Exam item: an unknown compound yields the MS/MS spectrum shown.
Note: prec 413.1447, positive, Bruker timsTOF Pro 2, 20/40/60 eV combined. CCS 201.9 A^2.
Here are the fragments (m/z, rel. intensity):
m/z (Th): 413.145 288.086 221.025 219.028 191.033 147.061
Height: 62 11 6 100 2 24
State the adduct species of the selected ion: [M+H]+
State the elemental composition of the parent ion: C21H22FN4O2S+
Exercise: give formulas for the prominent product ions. 288.086 C16H15FNOS+, 219.028 C12H8FOS+
Calculated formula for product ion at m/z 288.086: C16H15FNOS+
Formula: C21H21FN4O2S
How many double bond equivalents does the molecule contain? 13
SMILES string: Cc1cc(C(=O)N2CCN(c3cc(OC)ncn3)CC2)sc1-c1ccc(F)cc1
